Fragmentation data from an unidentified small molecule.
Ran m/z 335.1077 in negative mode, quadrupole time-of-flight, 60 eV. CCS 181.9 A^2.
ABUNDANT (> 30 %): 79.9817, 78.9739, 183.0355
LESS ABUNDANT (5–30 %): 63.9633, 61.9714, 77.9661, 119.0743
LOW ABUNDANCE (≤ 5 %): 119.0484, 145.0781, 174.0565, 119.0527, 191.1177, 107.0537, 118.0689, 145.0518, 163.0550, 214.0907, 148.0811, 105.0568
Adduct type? [M-H]-
Formula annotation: C16H20N2O4S
What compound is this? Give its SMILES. CCN(Cc1ccoc1)C(=O)c1cc(C)c(C)c(S(N)(=O)=O)c1
